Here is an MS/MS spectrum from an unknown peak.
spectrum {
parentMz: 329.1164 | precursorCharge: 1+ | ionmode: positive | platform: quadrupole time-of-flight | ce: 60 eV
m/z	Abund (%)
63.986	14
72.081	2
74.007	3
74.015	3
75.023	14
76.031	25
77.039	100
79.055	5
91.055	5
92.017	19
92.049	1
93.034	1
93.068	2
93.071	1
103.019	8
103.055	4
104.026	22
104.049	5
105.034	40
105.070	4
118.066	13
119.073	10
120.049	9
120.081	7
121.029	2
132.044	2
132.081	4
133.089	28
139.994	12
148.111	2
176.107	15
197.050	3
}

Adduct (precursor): [M+H]+. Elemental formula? C14H20N2O5S. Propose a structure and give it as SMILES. CCN(CC)S(=O)(=O)c1ccc(C(=O)NCC(=O)OC)cc1.
